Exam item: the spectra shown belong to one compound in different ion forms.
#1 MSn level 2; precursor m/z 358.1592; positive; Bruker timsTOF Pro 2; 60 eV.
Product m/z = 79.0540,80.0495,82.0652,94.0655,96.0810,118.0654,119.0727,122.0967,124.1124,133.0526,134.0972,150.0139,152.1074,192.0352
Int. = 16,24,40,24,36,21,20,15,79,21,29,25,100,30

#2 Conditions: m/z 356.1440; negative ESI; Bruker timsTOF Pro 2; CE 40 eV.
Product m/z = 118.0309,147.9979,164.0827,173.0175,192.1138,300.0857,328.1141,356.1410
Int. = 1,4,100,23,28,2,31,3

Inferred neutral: 357.1519 from 358.1592 as [M+H]+; 357.1513 from 356.1440 as [M-H]-
Neutral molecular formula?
C19H23N3O2S
Annotated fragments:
from the [M-H]- precursor, 328.1141 C17H18N3O2S-; 173.0175 C9H5N2S-
Structure, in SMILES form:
s1cc(-c2ccccc2OC)nc1NC(=O)C1CCN(C2CC2)CC1
